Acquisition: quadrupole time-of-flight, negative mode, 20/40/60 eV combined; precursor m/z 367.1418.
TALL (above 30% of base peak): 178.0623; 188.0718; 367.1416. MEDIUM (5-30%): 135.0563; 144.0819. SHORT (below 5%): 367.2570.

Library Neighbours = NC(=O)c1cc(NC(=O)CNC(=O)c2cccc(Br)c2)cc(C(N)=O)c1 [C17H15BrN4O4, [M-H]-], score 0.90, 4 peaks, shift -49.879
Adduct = [M-H]-
Formula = C19H20N4O4
Fragments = 188.0718 C11H10NO2-; 178.0623 C8H8N3O2-; 144.0819 C10H10N-
Smiles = Cc1cc(C)cc(C(=O)NCC(=O)Nc2cc(C(N)=O)cc(C(N)=O)c2)c1
